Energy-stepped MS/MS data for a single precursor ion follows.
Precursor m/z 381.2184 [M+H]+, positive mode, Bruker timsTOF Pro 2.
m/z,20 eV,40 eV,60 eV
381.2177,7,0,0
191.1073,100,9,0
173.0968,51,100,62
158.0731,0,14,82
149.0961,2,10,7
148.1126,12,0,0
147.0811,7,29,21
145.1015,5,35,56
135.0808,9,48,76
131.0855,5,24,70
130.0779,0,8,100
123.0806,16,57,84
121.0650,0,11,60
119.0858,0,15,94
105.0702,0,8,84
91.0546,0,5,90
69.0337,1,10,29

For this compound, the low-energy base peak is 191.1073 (C12H15O2+) and the high-energy base peak is 130.0779 (C10H10+).
1. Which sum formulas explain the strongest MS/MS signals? 191.1073 C12H15O2+; 173.0968 C12H13O+; 158.0731 C11H10O+; 149.0961 C10H13O+; 148.1126 C10H14N+; 147.0811 C10H11O+; 145.1015 C11H13+; 135.0808 C9H11O+
2. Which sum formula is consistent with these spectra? C23H28N2O3
3. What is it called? 3-(2-methyl-2,3-dihydro-1H-inden-2-yl)-1-{[4-methyl-2-(oxolan-3-yloxy)phenyl]methyl}urea
4. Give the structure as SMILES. c1cc(C)cc(OC2CCOC2)c1CNC(=O)NC1(C)Cc2ccccc2C1
